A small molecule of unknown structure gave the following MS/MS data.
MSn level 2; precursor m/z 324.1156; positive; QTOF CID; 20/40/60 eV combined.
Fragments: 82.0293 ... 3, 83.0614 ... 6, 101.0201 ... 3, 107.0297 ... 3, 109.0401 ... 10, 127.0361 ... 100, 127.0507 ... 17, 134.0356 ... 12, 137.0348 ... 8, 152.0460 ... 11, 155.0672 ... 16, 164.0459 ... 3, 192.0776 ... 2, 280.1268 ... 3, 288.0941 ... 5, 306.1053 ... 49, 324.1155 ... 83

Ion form [M+H]+; neutral M computed as 324.1156 - 1.0073 = 323.1083.
Taking C15H15F2N3O3 from the 56 candidates at 10 ppm (+0.5 ppm error, RDBE 9).
Major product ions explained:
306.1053 C15H14F2N3O2+, loss of water (H2O)
155.0672 C9H9F2+, loss of C6H7N3O3
152.0460 C6H6N3O2+, loss of C9H10F2O
127.0507 C5H7N2O2+, loss of C10H9F2NO
127.0361 C7H5F2+, loss of C8H11N3O3
Give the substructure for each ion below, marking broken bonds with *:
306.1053 *C(=O)c1cnn(C)c1C(=O)NCC(C)c1cc(F)cc(F)c1
155.0672 *CC(C)c1cc(F)cc(F)c1
152.0460 *NC(=O)c1c(C(*)=O)cnn1C
127.0507 *c1c(C(=O)O)cnn1C
Conclusion: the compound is CC(CNC(=O)c1c(C(=O)O)cnn1C)c1cc(F)cc(F)c1, formula C15H15F2N3O3.
